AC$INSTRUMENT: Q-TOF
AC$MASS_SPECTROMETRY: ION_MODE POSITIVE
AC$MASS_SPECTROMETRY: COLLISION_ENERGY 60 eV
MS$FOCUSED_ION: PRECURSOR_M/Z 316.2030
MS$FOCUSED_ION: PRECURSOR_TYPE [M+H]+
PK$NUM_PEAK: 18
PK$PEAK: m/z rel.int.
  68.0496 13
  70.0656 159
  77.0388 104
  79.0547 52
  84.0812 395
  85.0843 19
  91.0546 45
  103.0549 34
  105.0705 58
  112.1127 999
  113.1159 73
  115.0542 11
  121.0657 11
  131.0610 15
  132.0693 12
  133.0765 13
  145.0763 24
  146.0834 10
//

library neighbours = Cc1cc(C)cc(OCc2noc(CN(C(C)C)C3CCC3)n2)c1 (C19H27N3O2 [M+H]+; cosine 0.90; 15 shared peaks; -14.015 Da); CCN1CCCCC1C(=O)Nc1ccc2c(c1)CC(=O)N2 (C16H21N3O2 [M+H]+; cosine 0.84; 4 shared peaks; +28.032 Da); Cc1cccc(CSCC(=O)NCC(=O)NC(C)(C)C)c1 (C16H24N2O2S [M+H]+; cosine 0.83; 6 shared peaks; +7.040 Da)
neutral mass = 315.1947
candidate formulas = C11H25N9S (+1.1 ppm), C9H27FN7O2P (+3.0 ppm), C18H25N3O2 (+3.3 ppm), C13H26ClN7 (+6.0 ppm), C15H29N3O2S (-7.4 ppm); 19 CHNOPSFCl formulas within 10 ppm
formula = C18H25N3O2
fragments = 112.1127 C7H14N+; 105.0705 C8H9+; 84.0812 C5H10N+; 77.0388 C6H5+; 70.0656 C4H8N+
diagnostic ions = 77.0388 = phenyl
smiles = CCCN(Cc1nc(COc2cc(C)cc(C)c2)no1)C1CC1
